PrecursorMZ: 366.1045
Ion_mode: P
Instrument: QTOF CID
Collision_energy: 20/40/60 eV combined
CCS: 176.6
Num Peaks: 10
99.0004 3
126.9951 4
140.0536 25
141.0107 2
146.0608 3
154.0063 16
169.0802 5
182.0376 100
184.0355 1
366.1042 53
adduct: [M+H]+
neutral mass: 365.0965
precursor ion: C17H21ClN3O2S+
fragments: 169.0802 C8H13N2S+; 140.0536 C7H10NS+; 126.9951 C6H4ClO+
formula: C17H20ClN3O2S
rdbe: 9
groups: amide; aniline nitrogen; benzene ring; thiazole; aryl chloride
smiles: Cc1cnc(C(C)CNC(=O)CN2CCOc3ccc(Cl)cc32)s1
name: 2-(6-chloro-3,4-dihydro-2H-1,4-benzoxazin-4-yl)-N-[2-(5-methyl-1,3-thiazol-2-yl)propyl]acetamide
